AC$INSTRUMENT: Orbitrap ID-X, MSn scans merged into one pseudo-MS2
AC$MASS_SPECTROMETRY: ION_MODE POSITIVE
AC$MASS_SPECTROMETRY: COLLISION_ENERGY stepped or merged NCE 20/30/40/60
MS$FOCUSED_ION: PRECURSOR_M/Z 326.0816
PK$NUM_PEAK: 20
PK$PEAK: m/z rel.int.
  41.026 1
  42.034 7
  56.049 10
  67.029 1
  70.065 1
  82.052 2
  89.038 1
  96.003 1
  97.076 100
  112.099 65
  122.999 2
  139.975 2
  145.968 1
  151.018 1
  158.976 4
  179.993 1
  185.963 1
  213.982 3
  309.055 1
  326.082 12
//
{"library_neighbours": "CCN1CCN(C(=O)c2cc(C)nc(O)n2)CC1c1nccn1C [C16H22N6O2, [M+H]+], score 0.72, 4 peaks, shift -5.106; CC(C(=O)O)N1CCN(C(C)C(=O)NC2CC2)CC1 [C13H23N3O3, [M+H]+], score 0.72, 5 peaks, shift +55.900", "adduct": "[M+H]+", "neutral_mass": "325.0749", "formula": "C15H17Cl2N3O", "fragments": "158.976 C7H5Cl2+, 112.099 C6H12N2+, 97.076 C5H9N2+, 56.049 C3H6N+, 42.034 C2H4N+", "smiles": "COc1c(C(C#N)N2N=C(C)CC2(C)C)ccc(Cl)c1Cl"}
